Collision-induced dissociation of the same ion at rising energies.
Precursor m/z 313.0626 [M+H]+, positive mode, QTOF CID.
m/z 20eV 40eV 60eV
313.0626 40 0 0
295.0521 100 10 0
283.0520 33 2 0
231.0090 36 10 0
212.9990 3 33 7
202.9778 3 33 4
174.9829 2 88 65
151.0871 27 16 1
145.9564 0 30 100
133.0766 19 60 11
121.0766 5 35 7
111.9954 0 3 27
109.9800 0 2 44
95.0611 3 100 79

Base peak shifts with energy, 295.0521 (C13H13Cl2N4+) first, then 145.9564 (C5H2Cl2N+) at the top of the ramp.
FORMULA: C13H14Cl2N4O
SMILES: Cn1cc(C2OCCC2Nc2ncc(Cl)cc2Cl)cn1
